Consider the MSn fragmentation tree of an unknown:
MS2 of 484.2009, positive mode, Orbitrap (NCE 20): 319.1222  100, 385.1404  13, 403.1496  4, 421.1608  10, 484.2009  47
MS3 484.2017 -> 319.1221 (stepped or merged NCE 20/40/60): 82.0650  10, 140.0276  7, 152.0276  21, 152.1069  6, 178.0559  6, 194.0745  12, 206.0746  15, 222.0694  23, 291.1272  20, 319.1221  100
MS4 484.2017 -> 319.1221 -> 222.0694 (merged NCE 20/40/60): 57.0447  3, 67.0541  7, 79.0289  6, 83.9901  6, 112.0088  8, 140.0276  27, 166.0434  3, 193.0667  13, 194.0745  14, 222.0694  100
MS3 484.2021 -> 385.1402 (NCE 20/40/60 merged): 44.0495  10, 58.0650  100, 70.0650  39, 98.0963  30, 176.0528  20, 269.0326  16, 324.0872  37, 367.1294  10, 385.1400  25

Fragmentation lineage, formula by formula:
C24H30N5O4S+ -(C9H11NO2)-> C15H19N4O2S+ -(C5H7NO)-> C10H12N3OS+
{"adduct": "[M+H]+", "formula": "C24H29N5O4S", "class": "Benzene and substituted derivatives / Benzoic acids and derivatives", "name": "ETHYL 4-[2-({6-[4-(CYCLOPROPYLCARBAMOYL)PIPERIDIN-1-YL]PYRIMIDIN-4-YL}SULFANYL)ACETAMIDO]BENZOATE", "smiles": "CCOC(=O)c1ccc(NC(=O)CSc2cc(N3CCC(C(=O)NC4CC4)CC3)ncn2)cc1"}
